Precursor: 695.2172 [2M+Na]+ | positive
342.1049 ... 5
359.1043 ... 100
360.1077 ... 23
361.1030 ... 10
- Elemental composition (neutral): C16H20N2O4S
- Instrument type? Bruker timsTOF Pro 2
- Collision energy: 20/40/60 eV combined
- CCS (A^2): 254.3
